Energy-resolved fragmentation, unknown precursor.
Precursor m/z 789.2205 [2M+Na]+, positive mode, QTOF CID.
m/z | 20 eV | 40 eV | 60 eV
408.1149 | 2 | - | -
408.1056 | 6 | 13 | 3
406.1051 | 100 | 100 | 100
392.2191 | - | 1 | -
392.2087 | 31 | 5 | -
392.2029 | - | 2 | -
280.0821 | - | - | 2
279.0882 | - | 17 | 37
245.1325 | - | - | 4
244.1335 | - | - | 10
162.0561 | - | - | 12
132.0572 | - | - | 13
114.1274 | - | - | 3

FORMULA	C16H21N3O6S
NAME	4-{[4-(1,3-dioxaindane-5-carbonyl)piperazin-1-yl]sulfonyl}morpholine
SMILES	O=C(c1ccc2c(c1)OCO2)N1CCN(S(=O)(=O)N2CCOCC2)CC1
